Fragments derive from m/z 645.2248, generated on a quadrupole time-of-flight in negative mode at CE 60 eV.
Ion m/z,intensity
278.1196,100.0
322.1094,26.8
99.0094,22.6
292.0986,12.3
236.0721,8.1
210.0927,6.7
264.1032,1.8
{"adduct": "[2M-H]-", "formula": "C19H17NO4", "rdbe": "12", "smiles": "O=C(O)C1CC(=O)N(c2cccc(-c3ccc4c(c3)CCO4)c2)C1"}
